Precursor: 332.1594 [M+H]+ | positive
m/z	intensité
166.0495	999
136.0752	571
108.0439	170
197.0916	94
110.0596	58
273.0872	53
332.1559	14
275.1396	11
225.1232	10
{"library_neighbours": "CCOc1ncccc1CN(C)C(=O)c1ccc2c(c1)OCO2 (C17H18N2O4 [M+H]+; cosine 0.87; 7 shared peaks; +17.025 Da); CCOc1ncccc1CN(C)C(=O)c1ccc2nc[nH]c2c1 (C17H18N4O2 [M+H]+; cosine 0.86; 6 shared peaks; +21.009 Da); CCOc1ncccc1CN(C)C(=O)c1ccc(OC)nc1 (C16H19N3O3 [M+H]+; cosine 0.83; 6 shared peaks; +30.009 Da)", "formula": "C17H21N3O4", "smiles": "CCOc1ncccc1CN(C)C(=O)c1ccc(OC)nc1OC", "instrument": "Orbitrap ID-X", "collision_energy": "NCE 30%"}
